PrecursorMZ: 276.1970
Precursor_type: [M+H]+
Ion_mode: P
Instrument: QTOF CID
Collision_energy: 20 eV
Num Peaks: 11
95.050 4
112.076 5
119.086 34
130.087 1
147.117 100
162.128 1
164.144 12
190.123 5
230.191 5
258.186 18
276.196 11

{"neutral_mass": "275.1885", "precursor_ion": "C17H26NO2+", "neutral_losses": "H2O (water) to 258.186", "formula": "C17H25NO2", "rdbe": "6", "groups": "amide, alcohol, benzene ring", "smiles": "Cc1cc(C)cc(CC(C)NC(=O)C2(O)CCCC2)c1"}
